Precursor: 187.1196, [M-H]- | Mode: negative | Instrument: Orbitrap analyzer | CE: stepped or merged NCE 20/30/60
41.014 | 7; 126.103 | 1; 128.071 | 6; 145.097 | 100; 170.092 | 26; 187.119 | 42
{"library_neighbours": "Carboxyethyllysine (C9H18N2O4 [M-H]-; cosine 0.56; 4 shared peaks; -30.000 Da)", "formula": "C7H16N4O2", "neutral_losses": "H3N (ammonia) to 170.092", "smiles": "NC(N)=NCCCCC(N)C(=O)O", "name": "L-Homoarginine"}
